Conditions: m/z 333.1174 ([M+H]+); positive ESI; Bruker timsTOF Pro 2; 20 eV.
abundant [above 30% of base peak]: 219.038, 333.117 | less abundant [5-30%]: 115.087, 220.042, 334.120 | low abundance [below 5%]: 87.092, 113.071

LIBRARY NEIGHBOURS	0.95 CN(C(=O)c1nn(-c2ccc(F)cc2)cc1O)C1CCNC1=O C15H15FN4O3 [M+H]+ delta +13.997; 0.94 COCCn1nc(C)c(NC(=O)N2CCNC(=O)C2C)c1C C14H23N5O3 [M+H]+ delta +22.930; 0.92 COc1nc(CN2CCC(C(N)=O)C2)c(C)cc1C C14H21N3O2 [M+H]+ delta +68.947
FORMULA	C13H15F3N4O3
SMILES	CC1C(=O)NCCN1C(=O)Nc1ccnc(OCC(F)(F)F)c1
NAME	2-methyl-3-oxo-N-[2-(2,2,2-trifluoroethoxy)pyridin-4-yl]piperazine-1-carboxamide
